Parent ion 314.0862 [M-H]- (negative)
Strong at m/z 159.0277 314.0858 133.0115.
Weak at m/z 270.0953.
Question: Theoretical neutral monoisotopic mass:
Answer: 315.0929
Question: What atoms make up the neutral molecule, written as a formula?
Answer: C17H17NO3S
Question: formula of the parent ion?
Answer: C17H16NO3S-
Question: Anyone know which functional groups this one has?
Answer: carboxylic acid, amide, benzene ring, pyrrolidine, thiophene
Question: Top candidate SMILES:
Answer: s1ccc(-c2ccccc2)c1C(=O)N1CCC(C)(C(=O)O)C1
Question: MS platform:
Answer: Bruker timsTOF Pro 2
Question: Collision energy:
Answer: stepped 20/40/60 eV
Question: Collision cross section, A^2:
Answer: 184.8
